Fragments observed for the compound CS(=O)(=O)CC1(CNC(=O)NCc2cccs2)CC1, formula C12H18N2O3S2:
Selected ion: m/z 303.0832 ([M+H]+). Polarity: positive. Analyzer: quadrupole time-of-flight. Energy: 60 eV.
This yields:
65.0388 0.04
67.0548 0.05
68.9799 0.02
81.0009 0.08
97.0111 1.00
99.0060 0.07
